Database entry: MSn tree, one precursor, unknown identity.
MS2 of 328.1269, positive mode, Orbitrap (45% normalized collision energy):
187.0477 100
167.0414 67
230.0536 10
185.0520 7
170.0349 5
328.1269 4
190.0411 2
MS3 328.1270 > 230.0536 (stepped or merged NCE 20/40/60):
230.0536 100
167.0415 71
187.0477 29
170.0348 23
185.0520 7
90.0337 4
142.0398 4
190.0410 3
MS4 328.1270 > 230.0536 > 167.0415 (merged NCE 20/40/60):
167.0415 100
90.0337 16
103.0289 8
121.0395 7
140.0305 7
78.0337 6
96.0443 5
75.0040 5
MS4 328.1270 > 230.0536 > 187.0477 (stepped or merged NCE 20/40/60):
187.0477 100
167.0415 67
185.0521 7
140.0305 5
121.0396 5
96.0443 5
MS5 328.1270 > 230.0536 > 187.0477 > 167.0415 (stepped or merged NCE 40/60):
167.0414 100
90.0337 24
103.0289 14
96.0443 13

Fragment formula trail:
C15H17F3N3O2+ -(C6H10O)-> C9H7F3N3O+ -(CH2FNO)-> C8H5F2N2+
C15H17F3N3O2+ -(C6H10O)-> C9H7F3N3O+ -(CHNO)-> C8H6F3N2+ -(FH)-> C8H5F2N2+
Which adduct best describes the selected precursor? [M+H]+. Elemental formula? C15H16F3N3O2. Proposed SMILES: O=C(NC1CCC(O)CC1)c1c(C(F)(F)F)nc2ccccn12.
